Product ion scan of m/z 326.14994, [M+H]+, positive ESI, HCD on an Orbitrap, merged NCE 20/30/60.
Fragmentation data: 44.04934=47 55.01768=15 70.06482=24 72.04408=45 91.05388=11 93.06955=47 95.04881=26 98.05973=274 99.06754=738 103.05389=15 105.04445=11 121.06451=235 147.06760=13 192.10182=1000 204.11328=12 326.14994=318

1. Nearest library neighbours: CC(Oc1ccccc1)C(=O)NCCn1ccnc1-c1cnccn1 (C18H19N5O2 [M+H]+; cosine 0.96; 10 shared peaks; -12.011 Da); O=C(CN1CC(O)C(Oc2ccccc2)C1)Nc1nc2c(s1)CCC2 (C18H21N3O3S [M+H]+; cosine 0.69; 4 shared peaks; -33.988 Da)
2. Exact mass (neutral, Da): 325.1426
3. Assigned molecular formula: C18H19N3O3
4. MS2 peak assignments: 192.10182 C11H14NO2+, 121.06451 C8H9O+, 99.06754 C5H9NO+, 98.05973 C5H8NO+, 44.04934 C2H6N+
5. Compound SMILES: CC(Oc1ccccc1)C(=O)NCCn1cc(-c2ccoc2)cn1
